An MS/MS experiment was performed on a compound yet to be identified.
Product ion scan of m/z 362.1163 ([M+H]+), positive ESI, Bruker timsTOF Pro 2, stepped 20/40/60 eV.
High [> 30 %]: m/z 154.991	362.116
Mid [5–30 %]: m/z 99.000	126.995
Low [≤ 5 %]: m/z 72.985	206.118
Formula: C19H20ClNO4
Groups: amide; phenol; methoxy; benzene ring; aryl chloride
Smiles: COc1cc2c(cc1OC)CCN(C(=O)c1cc(O)ccc1Cl)CC2
